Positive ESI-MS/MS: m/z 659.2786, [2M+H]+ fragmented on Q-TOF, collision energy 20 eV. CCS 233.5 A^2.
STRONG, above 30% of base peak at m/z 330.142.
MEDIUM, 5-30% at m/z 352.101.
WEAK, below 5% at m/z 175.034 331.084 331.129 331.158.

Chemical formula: C15H18F3N3O2.
